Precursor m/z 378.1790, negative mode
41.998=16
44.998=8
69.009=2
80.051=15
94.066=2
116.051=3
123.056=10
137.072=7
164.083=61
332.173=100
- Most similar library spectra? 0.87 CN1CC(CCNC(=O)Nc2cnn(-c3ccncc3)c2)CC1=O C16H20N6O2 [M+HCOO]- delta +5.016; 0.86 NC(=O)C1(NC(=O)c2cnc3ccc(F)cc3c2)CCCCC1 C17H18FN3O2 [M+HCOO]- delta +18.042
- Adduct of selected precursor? [M+HCOO]-
- Monoisotopic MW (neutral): 333.1801
- What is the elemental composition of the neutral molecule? C16H23N5O3
- Which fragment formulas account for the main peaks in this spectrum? 332.173 C16H22N5O3-, 164.083 C8H10N3O-, 137.072 C7H9N2O-, 123.056 C6H7N2O-, 80.051 C5H6N-, 41.998 CNO-
- What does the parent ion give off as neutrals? CH2O2 (formic acid from the adduct) to 332.173
- What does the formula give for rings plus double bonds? 8
- Proposed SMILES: N1=C(C)C(CCNC(=O)c2nn(C)c3c2CC(C)OC3C)C(=O)N1
- MS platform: Orbitrap ID-X, MSn scans merged into one pseudo-MS2
- CE: merged NCE 15/20/40/60
